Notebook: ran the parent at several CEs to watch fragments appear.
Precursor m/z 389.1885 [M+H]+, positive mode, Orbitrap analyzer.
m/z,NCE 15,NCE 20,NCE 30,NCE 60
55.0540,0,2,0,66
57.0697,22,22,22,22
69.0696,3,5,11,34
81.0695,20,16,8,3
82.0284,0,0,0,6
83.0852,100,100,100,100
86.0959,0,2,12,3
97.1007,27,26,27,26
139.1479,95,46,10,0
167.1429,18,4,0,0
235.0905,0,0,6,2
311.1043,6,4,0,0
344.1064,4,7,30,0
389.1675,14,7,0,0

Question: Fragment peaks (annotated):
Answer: 167.1429 C11H19O+, 139.1479 C10H19+, 97.1007 C7H13+, 86.0959 C5H12N+, 83.0852 C6H11+, 81.0695 C6H9+, 69.0696 C5H9+, 57.0697 C4H9+
Question: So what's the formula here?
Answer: C21H28N2O3S
Question: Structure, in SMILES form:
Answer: CCCCC1CCC(C(=O)NNS(=O)(=O)c2ccc3ccccc3c2)CC1
Question: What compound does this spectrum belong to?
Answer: 4-butyl-N'-naphthalen-2-ylsulfonylcyclohexane-1-carbohydrazide
